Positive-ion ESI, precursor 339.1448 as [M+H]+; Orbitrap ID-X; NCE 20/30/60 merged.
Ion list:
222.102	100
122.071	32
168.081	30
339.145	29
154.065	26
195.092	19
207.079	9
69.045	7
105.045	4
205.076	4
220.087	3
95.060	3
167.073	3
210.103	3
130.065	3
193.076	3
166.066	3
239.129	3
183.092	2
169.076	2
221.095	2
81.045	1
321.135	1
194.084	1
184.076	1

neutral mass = 338.1379
precursor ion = C18H19N4O3+
formula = C18H18N4O3
rdbe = 12
class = Organoheterocyclic compounds / Imidazopyridines
groups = carboxylic acid, amide, benzene ring, indole, imidazole
smiles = C1Cc2[nH]cnc2C(c2cccc3[nH]ccc23)N1C(=O)CCC(=O)O
